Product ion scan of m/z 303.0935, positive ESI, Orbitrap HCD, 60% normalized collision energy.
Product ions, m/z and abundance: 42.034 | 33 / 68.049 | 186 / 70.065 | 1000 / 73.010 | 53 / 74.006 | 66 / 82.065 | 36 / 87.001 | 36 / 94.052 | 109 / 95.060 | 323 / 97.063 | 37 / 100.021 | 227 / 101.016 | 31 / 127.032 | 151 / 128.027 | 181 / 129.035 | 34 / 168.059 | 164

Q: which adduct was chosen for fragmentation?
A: [M+H]+
Q: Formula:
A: C11H18N4O2S2
Q: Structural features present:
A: aniline nitrogen, sulfonamide, pyrrolidine
Q: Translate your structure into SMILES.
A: C1(S(=O)(=O)N(C)C2CCN(c3nc(C)ns3)C2)CC1
